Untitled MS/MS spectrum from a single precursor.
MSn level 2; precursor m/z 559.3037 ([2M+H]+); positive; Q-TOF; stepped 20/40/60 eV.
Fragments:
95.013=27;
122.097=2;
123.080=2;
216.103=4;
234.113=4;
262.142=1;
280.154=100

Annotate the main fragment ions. 280.154 C15H22NO4+; 234.113 C13H16NO3+; 216.103 C13H14NO2+; 95.013 C5H3O2+
Can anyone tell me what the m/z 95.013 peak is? C5H3O2+
Composition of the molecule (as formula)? C15H21NO4
Write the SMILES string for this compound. CCOC1CC(O)C12CCN(C(=O)c1ccoc1)CC2
